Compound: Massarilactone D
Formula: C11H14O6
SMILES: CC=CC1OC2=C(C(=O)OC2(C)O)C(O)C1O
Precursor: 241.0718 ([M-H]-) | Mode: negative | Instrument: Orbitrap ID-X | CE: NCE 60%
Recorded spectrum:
41.0029 / 65 = C2HO-
43.0186 / 44 = C2H3O-
44.9978 / 8 = CHO2-
51.0237 / 5 = C4H3-
55.0186 / 10 = C3H3O-
57.0342 / 22 = C3H5O-
59.0135 / 44 = C2H3O2-
65.0393 / 5 = C5H5-
67.0186 / 28 = C4H3O-
69.0342 / 93 = C4H5O-
71.0135 / 11 = C3H3O2-
71.0499 / 7 = C4H7O-
81.0343 / 16 = C5H5O-
83.0135 / 4 = C4H3O2-
83.0499 / 76 = C5H7O-
84.0214 / 4 = C4H4O2-
85.0292 / 100 = C4H5O2-
97.0292 / 6 = C5H5O2-
99.0449 / 5 = C5H7O2-
113.0242 / 15 = C5H5O3-
